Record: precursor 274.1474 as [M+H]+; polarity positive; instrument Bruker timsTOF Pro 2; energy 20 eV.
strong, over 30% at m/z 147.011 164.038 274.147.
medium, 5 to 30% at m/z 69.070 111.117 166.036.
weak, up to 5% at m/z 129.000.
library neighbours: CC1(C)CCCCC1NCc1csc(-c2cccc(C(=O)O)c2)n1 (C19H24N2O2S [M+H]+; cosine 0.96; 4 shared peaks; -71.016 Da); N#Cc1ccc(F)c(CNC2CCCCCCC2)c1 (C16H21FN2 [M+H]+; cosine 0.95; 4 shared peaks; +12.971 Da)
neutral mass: 273.1399
formula: C13H23NO3S
rdbe: 3
name: N-cyclooctyl-1,1-dioxo-1lambda6-thiolane-3-carboxamide
smiles: O=C(NC1CCCCCCC1)C1CCS(=O)(=O)C1
